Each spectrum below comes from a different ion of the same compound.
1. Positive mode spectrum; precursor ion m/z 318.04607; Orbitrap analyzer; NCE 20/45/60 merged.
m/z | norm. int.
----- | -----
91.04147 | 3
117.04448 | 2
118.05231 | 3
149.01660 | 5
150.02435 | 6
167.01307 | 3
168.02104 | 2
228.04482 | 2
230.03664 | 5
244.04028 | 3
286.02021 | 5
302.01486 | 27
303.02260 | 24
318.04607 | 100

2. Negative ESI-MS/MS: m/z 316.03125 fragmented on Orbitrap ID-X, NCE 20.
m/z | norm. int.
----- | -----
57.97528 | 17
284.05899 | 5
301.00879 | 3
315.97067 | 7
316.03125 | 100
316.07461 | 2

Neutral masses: 317.0388 from 318.04607 as [M+H]+, 317.0385 from 316.03125 as [M-H]-.
Question: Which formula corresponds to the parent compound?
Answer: C15H12ClN3OS
Question: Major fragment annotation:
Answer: from the [M+H]+ precursor, 303.02260 C14H10ClN3OS+; 302.01486 C14H9ClN3OS+; 286.02021 C14H9ClN3S+
Question: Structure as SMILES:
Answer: COc1ccc(Cl)cc1-c1n[nH]c(=S)n1-c1ccccc1
